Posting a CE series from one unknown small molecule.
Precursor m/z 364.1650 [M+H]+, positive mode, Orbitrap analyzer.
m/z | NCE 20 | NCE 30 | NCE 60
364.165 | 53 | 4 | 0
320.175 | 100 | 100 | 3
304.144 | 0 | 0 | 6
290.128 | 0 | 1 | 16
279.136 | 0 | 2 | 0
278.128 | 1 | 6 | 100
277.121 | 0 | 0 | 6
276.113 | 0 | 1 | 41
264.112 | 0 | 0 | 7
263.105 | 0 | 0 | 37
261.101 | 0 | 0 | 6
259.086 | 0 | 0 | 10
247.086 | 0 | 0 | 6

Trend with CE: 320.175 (C20H22N3O+) dominant early, 278.128 (C17H16N3O+) dominant late.
- Product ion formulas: 320.175 C20H22N3O+, 290.128 C18H16N3O+, 278.128 C17H16N3O+, 276.113 C17H14N3O+, 259.086 C17H11N2O+
- What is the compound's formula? C21H21N3O3
- Any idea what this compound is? Ozenoxacin
- SMILES: CNc1ncc(-c2ccc3c(=O)c(C(=O)O)cn(C4CC4)c3c2C)cc1C
